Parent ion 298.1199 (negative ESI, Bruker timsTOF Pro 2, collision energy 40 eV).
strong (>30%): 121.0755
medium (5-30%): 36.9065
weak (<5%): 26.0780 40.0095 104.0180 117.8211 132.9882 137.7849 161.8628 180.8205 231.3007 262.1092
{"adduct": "[M-H]-", "formula": "C16H17N3O3", "precursor_ion": "C16H16N3O3-", "smiles": "c1ccc(CC(=O)O)cc1NC(=O)c1cnn2c1CCCC2"}
